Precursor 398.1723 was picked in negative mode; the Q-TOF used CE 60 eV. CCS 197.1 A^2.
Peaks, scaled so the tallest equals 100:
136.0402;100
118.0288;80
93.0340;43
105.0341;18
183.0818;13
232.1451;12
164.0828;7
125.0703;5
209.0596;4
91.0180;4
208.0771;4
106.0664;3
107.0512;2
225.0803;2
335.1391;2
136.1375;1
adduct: [M+HCOO]-
formula: C20H23N3O3
smiles: NCC1CCCN1C(=O)c1cccc(COc2ccccc2C(N)=O)c1
